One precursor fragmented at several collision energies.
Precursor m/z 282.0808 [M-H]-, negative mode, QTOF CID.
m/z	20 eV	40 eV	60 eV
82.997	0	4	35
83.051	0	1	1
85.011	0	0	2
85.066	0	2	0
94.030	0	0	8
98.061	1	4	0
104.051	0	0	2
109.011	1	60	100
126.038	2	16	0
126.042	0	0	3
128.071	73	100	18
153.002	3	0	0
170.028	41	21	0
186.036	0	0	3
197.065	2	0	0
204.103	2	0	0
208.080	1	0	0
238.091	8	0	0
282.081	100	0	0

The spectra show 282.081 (C13H16NO4S-) as the strongest signal at low energy, with 109.011 (C6H5S-) taking its place at high energy.
Identify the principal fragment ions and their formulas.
170.028 C7H8NO2S-; 128.071 C6H10NO2-; 126.038 C6H8NS-; 109.011 C6H5S-; 82.997 C4H3S-
Which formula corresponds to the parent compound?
C13H17NO4S
SMILES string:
O=C(O)CC(NC(=O)CC1CCCO1)c1cccs1
